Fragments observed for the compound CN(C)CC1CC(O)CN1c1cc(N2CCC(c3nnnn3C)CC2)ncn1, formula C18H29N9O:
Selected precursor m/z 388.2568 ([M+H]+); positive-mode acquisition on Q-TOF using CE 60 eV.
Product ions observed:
|Mass|INTENSITY|ion|
|---:|---:|---:|
|135.0674|12|C6H7N4+|
|147.0673|10|C7H7N4+|
|161.0849|12||
|177.0907|17||
|187.0990|13|C10H11N4+|
|189.1140|25|C10H13N4+|
|205.1091|100|C10H13N4O+|
|219.1236|13|C11H15N4O+|
|231.1246|14|C12H15N4O+|
|259.1555|49|C14H19N4O+|
|268.1547|13|C15H18N5+|
|286.1664|90|C15H20N5O+|
